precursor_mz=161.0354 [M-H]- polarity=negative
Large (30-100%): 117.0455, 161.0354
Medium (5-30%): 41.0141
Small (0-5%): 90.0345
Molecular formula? C8H6N2O2. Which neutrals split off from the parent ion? CO2 (carbon dioxide) to 117.0455. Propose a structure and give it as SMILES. O=C(O)c1cccc2[nH]cnc12. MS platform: Orbitrap ID-X. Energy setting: NCE 20/30/60 merged.
